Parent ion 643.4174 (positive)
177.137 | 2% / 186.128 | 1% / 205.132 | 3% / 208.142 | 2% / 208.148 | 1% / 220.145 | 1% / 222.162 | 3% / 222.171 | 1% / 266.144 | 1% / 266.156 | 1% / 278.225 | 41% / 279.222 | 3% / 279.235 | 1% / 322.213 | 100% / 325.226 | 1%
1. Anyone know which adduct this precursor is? [2M+H]+
2. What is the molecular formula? C17H27N3O3
3. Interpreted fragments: 322.213 C17H28N3O3+, 278.225 C16H28N3O+, 205.132 C12H17N2O+
4. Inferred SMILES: CC(C)Cn1ncc(NC(=O)C2(C(=O)O)CCCC2)c1C(C)C
5. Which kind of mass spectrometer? Bruker timsTOF Pro 2
6. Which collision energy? stepped 20/40/60 eV
7. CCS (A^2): 257.4
